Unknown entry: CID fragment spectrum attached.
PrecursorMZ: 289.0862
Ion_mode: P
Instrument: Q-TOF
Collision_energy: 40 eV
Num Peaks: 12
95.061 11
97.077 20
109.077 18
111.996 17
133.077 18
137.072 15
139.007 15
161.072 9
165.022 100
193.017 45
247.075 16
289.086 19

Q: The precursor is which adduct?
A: [M+H]+
Q: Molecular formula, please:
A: C14H13ClN4O
Q: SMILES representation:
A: Cc1ncn(Cc2cc(=O)n3cc(Cl)ccc3n2)c1C
